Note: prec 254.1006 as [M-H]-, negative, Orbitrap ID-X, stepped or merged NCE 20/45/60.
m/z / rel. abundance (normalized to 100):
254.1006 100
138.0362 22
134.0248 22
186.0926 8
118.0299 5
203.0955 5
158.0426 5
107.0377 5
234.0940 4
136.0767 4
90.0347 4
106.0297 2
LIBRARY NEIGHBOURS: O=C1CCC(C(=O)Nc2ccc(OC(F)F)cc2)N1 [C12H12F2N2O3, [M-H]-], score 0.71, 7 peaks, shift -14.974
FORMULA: C13H15F2NO2
FRAGMENTS: 186.0926 C12H12NO-; 138.0362 C7H5FNO-; 134.0248 C7H4NO2-
SMILES: O=C(Nc1ccc(OC(F)F)cc1)C1CCCC1
